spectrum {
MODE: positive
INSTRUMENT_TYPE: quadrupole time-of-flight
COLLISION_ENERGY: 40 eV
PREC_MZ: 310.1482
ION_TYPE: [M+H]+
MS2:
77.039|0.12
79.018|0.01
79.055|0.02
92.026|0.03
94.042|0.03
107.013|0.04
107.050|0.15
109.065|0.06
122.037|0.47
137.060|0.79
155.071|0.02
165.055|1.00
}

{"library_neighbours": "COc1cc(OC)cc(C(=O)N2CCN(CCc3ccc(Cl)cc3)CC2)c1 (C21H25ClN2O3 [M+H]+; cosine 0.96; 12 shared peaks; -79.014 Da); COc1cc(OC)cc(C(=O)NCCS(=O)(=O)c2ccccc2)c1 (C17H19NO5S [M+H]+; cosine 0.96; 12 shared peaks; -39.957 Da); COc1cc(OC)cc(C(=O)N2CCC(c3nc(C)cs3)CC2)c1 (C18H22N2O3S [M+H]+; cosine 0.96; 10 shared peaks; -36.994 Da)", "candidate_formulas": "C9H23N7OS2 (+1.2 ppm), C12H22F2N3O2P (-2.7 ppm), C16H23NO3S (+3.4 ppm), C15H26Cl2FN (-5.5 ppm), C13H19N5O4 (-9.0 ppm); 24 CHNOPSFCl formulas within 10 ppm", "formula": "C16H23NO3S", "fragments": "165.055 C9H9O3+, 137.060 C8H9O2+, 122.037 C7H6O2+, 109.065 C7H9O+, 107.050 C7H7O+, 77.039 C6H5+", "diagnostic_ions": "77.039 = phenyl", "groups": "amide, methoxy, thioether, benzene ring", "smiles": "c1c(OC)cc(OC)cc1C(=O)N1CCSC(C)(C)CC1"}
